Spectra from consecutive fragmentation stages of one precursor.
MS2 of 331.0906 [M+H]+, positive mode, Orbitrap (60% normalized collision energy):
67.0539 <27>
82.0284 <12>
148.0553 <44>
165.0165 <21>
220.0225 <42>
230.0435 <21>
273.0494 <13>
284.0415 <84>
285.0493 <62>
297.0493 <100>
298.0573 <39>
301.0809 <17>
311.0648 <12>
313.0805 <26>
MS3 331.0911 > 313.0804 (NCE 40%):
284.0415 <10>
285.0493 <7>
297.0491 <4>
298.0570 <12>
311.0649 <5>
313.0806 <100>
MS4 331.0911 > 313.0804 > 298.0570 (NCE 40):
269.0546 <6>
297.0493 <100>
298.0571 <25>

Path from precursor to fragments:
C17H16FN2O2S+ -(H2O)-> C17H14FN2OS+ -(CH3)-> C16H11FN2OS+
Question: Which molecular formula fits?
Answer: C17H15FN2O2S
Question: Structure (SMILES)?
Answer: c1(-c2cc3nc(C4CCOCC4)[nH]c(=O)c3s2)ccc(F)cc1
